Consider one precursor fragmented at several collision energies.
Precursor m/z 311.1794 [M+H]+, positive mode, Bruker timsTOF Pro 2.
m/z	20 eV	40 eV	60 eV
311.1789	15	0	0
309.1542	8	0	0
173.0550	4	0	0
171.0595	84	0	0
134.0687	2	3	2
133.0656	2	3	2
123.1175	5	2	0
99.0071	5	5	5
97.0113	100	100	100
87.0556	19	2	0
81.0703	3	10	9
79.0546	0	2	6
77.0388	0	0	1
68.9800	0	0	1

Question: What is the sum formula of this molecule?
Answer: C16H26N2O2S
Question: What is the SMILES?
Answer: CC(CO)(NCC(=O)NCc1cccs1)C1CCCCC1
